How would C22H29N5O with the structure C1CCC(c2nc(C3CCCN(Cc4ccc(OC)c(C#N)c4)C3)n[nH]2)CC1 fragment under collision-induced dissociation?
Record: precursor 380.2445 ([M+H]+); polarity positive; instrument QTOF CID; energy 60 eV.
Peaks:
{m/z 146.0608 | h 100 | assignment C9H8NO+; m/z 91.0544 | h 81 | assignment C7H7+; m/z 119.0495 | h 19 | assignment C8H7O+; m/z 77.0386 | h 8 | assignment C6H5+; m/z 118.0652 | h 7 | assignment C8H8N+; m/z 178.1348 | h 7 | assignment C10H16N3+; m/z 117.0577 | h 6 | assignment C8H7N+; m/z 233.1764 | h 4 | assignment C13H21N4+}
Collision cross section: 194.9
